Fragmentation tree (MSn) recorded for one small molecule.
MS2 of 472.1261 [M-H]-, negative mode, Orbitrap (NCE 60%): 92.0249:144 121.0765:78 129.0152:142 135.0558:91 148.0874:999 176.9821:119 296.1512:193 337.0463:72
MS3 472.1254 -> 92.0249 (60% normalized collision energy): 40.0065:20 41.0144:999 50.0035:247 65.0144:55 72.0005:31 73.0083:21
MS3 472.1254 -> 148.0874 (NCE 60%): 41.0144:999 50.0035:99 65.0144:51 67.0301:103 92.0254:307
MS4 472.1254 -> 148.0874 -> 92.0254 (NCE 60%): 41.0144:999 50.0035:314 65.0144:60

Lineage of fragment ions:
C22H20F2N5O3S- -(C18H18F2N2O3S)-> C4H2N3-
C22H20F2N5O3S- -(C14H10F2N2O3S)-> C8H10N3- -(C4H8)-> C4H2N3-
{"formula": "C22H21F2N5O3S", "smiles": "Nc1nccc(C2CCCN(C(=O)c3cccc(NS(=O)(=O)c4ccc(F)c(F)c4)c3)C2)n1"}
